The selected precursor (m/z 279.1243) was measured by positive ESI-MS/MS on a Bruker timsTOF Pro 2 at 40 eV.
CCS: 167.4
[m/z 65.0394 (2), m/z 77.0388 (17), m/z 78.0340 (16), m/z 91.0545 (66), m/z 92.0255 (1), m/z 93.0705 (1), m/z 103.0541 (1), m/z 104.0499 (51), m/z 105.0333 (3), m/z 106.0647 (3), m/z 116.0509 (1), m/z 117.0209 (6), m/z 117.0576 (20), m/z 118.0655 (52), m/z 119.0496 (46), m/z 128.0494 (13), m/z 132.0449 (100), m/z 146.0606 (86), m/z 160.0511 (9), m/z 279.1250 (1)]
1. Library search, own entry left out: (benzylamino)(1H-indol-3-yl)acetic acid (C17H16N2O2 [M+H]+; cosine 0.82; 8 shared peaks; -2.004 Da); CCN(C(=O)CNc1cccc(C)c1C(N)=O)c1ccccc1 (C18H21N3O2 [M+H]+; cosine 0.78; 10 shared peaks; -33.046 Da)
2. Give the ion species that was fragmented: [M+H]+
3. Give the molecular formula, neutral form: C16H14N4O
4. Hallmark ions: 105.0333 = benzoyl, 91.0545 = benzyl/tropylium, 77.0388 = phenyl
5. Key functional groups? amide; benzene ring
6. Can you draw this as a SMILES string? Cn1nnc2cc(C(=O)N3Cc4ccccc4C3)ccc21
7. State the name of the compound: 5-(2,3-dihydro-1H-isoindole-2-carbonyl)-1-methyl-1H-1,2,3-benzotriazole
